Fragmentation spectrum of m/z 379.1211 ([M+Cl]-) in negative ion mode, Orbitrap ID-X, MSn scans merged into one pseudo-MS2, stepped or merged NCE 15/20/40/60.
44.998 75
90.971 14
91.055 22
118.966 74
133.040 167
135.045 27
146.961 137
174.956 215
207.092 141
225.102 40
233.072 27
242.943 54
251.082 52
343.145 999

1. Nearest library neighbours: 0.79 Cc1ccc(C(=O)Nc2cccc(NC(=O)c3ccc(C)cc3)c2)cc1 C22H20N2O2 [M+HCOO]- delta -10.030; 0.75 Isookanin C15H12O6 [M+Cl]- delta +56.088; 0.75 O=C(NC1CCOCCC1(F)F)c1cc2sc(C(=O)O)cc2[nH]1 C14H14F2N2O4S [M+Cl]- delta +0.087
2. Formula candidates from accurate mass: C12H18F2N8O2 (-1.1 ppm), C9H25ClN8O2S (+2.1 ppm), C22H20N2O2 (-2.3 ppm); 31 CHNOPSFCl formulas within 5 ppm
3. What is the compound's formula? C22H20N2O2
4. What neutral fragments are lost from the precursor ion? ClH (hydrogen chloride) to 343.145
5. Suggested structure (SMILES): Cc1ccccc1C(=O)Nc1ccccc1NC(=O)c1ccccc1C
